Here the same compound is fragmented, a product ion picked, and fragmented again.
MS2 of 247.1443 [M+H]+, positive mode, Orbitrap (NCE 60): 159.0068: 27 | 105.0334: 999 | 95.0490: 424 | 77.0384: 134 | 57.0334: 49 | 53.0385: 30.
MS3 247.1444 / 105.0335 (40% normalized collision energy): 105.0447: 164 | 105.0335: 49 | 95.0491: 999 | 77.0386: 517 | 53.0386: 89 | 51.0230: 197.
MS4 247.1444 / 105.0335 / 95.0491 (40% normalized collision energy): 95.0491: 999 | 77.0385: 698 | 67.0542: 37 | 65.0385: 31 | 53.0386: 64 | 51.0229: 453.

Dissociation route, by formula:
C14H19N2O2+, minus C7H14N2O gives C7H5O+
Anyone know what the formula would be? C14H18N2O2
What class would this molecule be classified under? Benzoic acids and derivatives
Tentative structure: CCC(=O)N1CCN(C(=O)c2ccccc2)CC1
Identified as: Sunifiram
